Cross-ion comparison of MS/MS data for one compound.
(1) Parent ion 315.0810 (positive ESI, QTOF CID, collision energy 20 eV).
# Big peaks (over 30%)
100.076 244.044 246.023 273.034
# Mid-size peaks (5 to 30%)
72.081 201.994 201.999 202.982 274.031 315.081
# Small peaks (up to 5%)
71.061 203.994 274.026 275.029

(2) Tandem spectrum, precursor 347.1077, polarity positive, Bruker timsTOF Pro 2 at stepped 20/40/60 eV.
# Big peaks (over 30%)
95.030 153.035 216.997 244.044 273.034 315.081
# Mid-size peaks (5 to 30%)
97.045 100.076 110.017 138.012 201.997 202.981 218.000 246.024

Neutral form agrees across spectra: 346.0999 from 315.0810 as [M+H-CH3OH]+, 346.1004 from 347.1077 as [M+H]+.
Formula: C14H19FN2O5S
Fragments: from the [M+H-CH3OH]+ precursor, 273.034 C10H10FN2O4S+, 246.023 C9H9FNO4S+, 244.044 C10H11FNO3S+, 202.982 C7H4FO4S+, 100.076 C5H10NO+
Smiles: C(=O)(CN(C)S(=O)(=O)c1cc(F)ccc1C(=O)OC)NC(C)C
Name: methyl 4-fluoro-2-[methyl({[(propan-2-yl)carbamoyl]methyl})sulfamoyl]benzoate
